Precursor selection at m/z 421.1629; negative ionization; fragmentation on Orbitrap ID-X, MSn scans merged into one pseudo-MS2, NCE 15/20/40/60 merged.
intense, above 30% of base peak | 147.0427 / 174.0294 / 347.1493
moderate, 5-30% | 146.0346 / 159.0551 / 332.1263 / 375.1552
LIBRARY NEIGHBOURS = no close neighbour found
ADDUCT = [M+HCOO]-
FORMULA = C20H20N6O2
FRAGMENTS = 159.0551 C7H5N5-
NAME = 4-(1H-indol-3-yl)-N-[4-methoxy-3-(1H-tetrazol-1-yl)phenyl]butanamide
SMILES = COc1ccc(NC(=O)CCCc2c[nH]c3ccccc23)cc1-n1cnnn1
